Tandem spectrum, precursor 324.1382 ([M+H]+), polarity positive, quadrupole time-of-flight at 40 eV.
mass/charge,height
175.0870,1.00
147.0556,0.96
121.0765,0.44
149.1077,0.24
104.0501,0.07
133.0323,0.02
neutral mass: 323.1304
formula: C15H21N3O3S
precursor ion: C15H22N3O3S+
smiles: CC1(NC(=O)Nc2ccc(C3CCC3)cn2)CCS(=O)(=O)C1
